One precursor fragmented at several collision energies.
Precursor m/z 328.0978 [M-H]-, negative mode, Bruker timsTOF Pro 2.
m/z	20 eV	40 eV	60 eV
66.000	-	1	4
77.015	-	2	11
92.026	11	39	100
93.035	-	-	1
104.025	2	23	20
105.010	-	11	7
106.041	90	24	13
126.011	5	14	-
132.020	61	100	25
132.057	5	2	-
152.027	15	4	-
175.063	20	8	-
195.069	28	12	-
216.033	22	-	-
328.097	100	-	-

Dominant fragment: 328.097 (C16H15ClN5O-) at low energy, 92.026 (C4H2N3-) at high energy.
Interpreted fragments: 195.069 C10H12ClN2-, 175.063 C8H7N4O-, 152.027 C8H7ClN-, 132.020 C6H2N3O-, 126.011 C6H5ClN-, 106.041 C5H4N3-, 105.010 C5HN2O-, 104.025 C5H2N3-
Molecular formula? C16H16ClN5O
Enter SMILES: c1ccc(N2CCN(C(=O)Cn3ccnc3C#N)CC2)cc1Cl
